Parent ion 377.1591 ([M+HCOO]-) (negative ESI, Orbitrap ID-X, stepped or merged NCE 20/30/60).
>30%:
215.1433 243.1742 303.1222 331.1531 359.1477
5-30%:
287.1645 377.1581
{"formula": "C19H24O5", "groups": "carboxylic acid, lactone, alcohol", "name": "Gibberellin A61", "smiles": "C=C1CC23CC1CCC2C12OC(=O)C(C)(CCC1O)C2C3C(=O)O", "main_family": "Rosaceae"}
